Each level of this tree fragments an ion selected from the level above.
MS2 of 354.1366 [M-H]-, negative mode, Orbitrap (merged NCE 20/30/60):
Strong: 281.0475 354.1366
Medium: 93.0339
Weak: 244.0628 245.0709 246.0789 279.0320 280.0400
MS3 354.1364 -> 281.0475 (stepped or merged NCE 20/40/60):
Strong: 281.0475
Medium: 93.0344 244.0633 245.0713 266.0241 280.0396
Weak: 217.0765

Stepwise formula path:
C20H21ClN3O- -(C4H11N)-> C16H10ClN2O-
FORMULA: C20H22ClN3O
SMILES: CCN(CC)Cc1cc(Nc2ccnc3cc(Cl)ccc23)ccc1O
NAME: amodiaquine
